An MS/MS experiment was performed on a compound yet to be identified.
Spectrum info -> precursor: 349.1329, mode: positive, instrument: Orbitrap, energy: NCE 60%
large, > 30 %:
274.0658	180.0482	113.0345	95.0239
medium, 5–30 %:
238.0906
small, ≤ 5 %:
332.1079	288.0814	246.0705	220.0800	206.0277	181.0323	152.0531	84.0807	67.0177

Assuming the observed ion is [M+H]+, M is 349.1329 - 1.0073 = 348.1256 Da.
With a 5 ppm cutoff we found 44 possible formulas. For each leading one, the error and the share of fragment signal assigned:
C16H20N4O3S 0.0 ppm, 100%
C10H21N8O2PS +3.0 ppm, 99%
C13H21FN4O4S -3.2 ppm, 100%
Result: C16H20N4O3S (0.0 ppm, RDBE 9). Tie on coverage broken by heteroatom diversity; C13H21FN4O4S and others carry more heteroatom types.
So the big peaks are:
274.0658 C13H12N3O2S+, loss of C3H9NO
246.0705 C12H12N3OS+, loss of C4H9NO2
238.0906 C12H16NO2S+, loss of C4H5N3O
180.0482 C9H10NOS+, loss of C7H11N3O2
95.0239 C4H3N2O+, loss of C12H18N2O2S
Fragment-to-structure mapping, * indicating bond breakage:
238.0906 *c1sc2c(c1C(N)=O)CC(C)(C)OC2(C)C
95.0239 *C(=O)c1ccn[nH]1
The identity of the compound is c1(C(=O)Nc2sc3c(c2C(N)=O)CC(C)(C)OC3(C)C)ccn[nH]1, formula C16H20N4O3S.
